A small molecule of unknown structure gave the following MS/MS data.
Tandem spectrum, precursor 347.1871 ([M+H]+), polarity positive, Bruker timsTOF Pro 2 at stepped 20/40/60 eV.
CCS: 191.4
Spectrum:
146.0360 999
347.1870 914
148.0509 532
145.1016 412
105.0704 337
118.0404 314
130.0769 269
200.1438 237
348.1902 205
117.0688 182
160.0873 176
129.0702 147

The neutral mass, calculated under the [M+H]+ assumption, is 347.1871 - 1.0073 = 346.1798 Da.
How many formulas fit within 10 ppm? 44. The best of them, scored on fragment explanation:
C21H22N4O +1.3 ppm, 83%
C18H23FN4O2 -2.0 ppm, 83%
C18H26N4OS -8.4 ppm, 83%
Rather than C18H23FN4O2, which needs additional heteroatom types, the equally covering C21H22N4O is selected (+1.3 ppm, RDBE 13).
Diagnostic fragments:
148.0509 C7H6N3O+, loss of C14H17N
146.0360 C7H4N3O+, loss of C14H19N
145.1016 C11H13+, loss of C10H10N4O
118.0404 C6H4N3+, loss of C15H19NO
105.0704 C8H9+, loss of C13H14N4O
Substructures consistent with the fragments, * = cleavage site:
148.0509 *C(=O)c1cnc2[nH]ncc2c1
146.0360 *C(=O)c1cnc2[nH]ncc2c1
145.1016 *C1CC(c2ccccc2C)C1
118.0404 *c1cnc2[nH]ncc2c1
The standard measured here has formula C21H22N4O and structure Cc1ccccc1C1CC(N(C(=O)c2cnc3[nH]ncc3c2)C2CC2)C1.
